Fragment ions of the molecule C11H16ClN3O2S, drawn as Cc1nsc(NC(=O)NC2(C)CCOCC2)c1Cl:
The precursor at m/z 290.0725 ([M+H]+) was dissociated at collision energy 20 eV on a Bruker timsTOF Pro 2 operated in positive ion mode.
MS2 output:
m/z 116.1078 Th, 66 C6H14NO+; 148.9941 Th, 1000 C4H6ClN2S+; 174.9737 Th, 220 C5H4ClN2OS+; 192.0000 Th, 81 C5H7ClN3OS+; 290.0730 Th, 383 C11H17ClN3O2S+
